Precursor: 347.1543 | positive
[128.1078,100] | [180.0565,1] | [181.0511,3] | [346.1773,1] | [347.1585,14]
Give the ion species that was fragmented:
[M+H]+
What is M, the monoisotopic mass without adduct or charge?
346.1463
Possible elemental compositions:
C17H22N4O2S (+2.0 ppm), C16H24ClF5 (-4.8 ppm), C14H20F2N4O4 (+5.1 ppm), C17H19FN4O3 (+8.4 ppm), C13H26Cl2F2N4 (-9.3 ppm); 69 CHNOPSFCl formulas within 10 ppm
Write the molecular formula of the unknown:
C17H22N4O2S
Predicted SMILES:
c1cc(C)ccc1NC(=O)c1nnc(CN2CCCC(OC)C2)s1
Instrument:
Bruker timsTOF Pro 2
Which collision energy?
20 eV
CCS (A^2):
193.3
